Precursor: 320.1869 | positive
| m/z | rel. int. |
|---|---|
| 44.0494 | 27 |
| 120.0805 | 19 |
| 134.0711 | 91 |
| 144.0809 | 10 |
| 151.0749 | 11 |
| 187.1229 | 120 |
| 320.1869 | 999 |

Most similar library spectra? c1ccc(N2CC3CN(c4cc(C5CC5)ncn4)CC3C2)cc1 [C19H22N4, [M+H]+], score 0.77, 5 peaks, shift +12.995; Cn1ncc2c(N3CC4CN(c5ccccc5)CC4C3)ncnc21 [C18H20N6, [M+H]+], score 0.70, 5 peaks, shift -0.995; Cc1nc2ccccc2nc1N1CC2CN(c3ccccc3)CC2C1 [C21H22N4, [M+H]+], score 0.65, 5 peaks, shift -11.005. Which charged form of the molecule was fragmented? [M+H]+. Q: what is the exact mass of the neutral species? 319.1797. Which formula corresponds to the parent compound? C19H21N5. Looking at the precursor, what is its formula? C19H22N5+. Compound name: 1-[4-(2,6-Dimethylpyrimidin-4-yl)piperazin-1-yl]isoquinoline. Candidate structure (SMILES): Cc1cc(N2CCN(c3nccc4ccccc34)CC2)nc(C)n1. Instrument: Orbitrap ID-X. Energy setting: NCE 20%.
